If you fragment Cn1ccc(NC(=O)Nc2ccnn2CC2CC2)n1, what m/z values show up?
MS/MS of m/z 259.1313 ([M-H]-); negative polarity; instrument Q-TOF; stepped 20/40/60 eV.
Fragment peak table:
mz = { 65.015, 81.034, 82.042, 96.058, 136.088, 259.132 };
RelativeIntensity = { 2, 40, 21, 11, 100, 3 };
ion = ["C3HN2-", "", "C3H4N3-", "C4H6N3-", "C7H10N3-", "C12H15N6O-"]
